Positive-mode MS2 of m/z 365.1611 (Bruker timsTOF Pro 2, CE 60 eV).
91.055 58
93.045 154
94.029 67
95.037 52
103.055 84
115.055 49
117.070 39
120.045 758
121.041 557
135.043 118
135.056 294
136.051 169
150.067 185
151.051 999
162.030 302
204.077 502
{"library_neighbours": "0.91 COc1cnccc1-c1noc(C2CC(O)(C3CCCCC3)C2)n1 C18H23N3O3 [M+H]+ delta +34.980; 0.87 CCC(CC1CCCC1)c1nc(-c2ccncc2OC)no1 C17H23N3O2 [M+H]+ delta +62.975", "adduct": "[M+H]+", "formula": "C20H20N4O3", "smiles": "COc1cnccc1-c1noc(C2CCC(=O)N(C)C2c2ccccc2)n1"}
